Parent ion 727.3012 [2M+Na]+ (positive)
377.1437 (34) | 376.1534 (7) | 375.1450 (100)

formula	C18H25ClN2O3
rdbe	7
instrument	Bruker timsTOF Pro 2
collision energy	20 eV
ccs	271.6
